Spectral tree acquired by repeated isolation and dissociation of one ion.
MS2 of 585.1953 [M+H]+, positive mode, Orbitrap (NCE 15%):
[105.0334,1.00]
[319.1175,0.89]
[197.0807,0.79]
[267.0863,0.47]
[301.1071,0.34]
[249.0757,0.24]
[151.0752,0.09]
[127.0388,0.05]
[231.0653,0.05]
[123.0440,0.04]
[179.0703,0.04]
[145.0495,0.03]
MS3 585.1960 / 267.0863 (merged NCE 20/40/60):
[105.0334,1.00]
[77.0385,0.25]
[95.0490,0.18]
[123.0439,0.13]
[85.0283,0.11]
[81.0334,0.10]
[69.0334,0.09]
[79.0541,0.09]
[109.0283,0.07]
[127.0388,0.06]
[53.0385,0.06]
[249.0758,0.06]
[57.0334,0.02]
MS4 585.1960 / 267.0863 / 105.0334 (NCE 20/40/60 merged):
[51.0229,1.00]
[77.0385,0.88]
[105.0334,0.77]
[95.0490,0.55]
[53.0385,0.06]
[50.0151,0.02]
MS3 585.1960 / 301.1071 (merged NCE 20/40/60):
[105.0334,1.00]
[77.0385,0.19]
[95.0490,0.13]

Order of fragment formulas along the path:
C30H33O12+, minus C17H18O6 gives C13H15O6+, minus C6H10O5 gives C7H5O+
C30H33O12+, minus C13H16O7 gives C17H17O5+
Neutral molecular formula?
C30H32O12
How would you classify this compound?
Prenol lipids
Identify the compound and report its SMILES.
CC12CC(O)C3CC1(OC1OC(COC(=O)c4ccccc4)C(O)C(O)C1O)C3(COC(=O)c1ccccc1)C(=O)O2
Compound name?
Benzoylalbiflorin
